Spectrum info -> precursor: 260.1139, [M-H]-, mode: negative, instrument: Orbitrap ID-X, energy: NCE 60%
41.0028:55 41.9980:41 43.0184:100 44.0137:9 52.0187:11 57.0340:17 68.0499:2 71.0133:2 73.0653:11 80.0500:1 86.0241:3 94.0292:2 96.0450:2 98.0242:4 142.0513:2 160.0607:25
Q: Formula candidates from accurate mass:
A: C11H19NO6 (-0.2 ppm), C7H16ClN9 (-2.1 ppm), C12H23NOS2 (-3.6 ppm); 7 CHNOPSFCl formulas within 5 ppm
Q: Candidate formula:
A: C11H19NO6
Q: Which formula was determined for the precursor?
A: C11H18NO6-
Q: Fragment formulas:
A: 73.0653 C4H9O-, 57.0340 C3H5O-, 43.0184 C2H3O-, 41.9980 CNO-, 41.0028 C2HO-
Q: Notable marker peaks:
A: 41.9980 = cyanate
Q: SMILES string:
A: C1(C(=O)O)CN(C(=O)OC(C)(C)C)CC(CO)O1
